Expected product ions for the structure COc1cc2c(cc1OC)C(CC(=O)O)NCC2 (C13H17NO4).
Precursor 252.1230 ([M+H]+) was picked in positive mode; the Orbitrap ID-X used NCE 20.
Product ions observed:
<x>165.091 189.091 191.106 192.102 208.133 217.086 234.112 235.096 252.123</x>
<rel_int>13 11 7 100 3 3 5 5 25</rel_int>
